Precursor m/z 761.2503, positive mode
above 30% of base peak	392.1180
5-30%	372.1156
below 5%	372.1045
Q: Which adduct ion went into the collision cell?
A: [2M+Na]+
Q: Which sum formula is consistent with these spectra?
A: C17H18F3N3O3
Q: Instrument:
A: Bruker timsTOF Pro 2
Q: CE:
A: 40 eV
Q: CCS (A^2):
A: 257.0
